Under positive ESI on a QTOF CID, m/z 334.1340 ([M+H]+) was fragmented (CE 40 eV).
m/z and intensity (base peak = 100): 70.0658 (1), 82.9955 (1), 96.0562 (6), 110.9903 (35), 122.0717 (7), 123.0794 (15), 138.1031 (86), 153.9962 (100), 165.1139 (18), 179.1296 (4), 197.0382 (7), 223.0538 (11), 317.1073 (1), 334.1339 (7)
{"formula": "C15H19N5O2S", "smiles": "CC(C)c1nnc2n1CCN(C(=O)c1ccc(C(N)=O)s1)C2C", "name": "5-[8-methyl-3-(propan-2-yl)-5H,6H,7H,8H-[1,2,4]triazolo[4,3-a]pyrazine-7-carbonyl]thiophene-2-carboxamide"}
